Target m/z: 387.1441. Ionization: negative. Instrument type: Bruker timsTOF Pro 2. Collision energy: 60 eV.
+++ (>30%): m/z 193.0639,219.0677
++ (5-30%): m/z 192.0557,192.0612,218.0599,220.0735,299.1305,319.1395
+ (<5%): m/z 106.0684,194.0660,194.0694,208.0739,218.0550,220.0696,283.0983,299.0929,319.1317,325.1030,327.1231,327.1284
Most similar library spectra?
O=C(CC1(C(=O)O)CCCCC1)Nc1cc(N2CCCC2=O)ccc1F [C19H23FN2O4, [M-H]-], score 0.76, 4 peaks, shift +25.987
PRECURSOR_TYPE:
[M-H]-
Formulas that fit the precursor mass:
C15H25N4O6P (+0.5 ppm), C20H19F3N4O (+0.7 ppm), C14H21FN6O6 (+1.8 ppm), C18H25FO8 (-5.1 ppm), C15H20N10OS (-7.3 ppm); 117 CHNOPSFCl formulas within 10 ppm
Candidate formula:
C20H19F3N4O
Determine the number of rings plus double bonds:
12
Output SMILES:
C1CCC(C(=O)Nc2ccc(-c3cn4cccnc4n3)cc2)C(C(F)(F)F)C1
Compound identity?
rac-(1R,2R)-N-(4-{imidazo[1,2-a]pyrimidin-2-yl}phenyl)-2-(trifluoromethyl)cyclohexane-1-carboxamide
